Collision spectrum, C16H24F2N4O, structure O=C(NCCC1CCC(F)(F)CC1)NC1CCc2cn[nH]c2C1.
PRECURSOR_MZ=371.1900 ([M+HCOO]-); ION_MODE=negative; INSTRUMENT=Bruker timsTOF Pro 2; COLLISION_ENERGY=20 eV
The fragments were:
119.0607 12 C7H7N2-
185.1091 5 C9H14FN2O-
205.1153 26 C9H15F2N2O-
325.1843 100 C16H23F2N4O-
371.1902 27
